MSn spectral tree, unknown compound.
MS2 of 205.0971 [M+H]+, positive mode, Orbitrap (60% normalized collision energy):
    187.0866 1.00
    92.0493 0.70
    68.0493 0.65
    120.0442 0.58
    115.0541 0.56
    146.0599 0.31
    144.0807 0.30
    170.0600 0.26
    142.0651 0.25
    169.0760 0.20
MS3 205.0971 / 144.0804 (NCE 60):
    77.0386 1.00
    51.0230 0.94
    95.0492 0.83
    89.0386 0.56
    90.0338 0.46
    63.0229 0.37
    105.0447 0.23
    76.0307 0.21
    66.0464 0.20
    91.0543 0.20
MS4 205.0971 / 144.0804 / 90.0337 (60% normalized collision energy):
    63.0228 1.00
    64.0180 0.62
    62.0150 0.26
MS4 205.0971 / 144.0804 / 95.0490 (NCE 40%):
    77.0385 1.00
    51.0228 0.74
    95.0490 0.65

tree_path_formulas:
C11H13N2O2+, minus CH3NO2 gives C10H10N+, minus C4H6 gives C6H4N+
formula: C11H12N2O2
class: Organoheterocyclic compounds / Diazanaphthalenes
smiles: c1(CCCO)nc(O)c2ccccc2n1
name: Pegamine
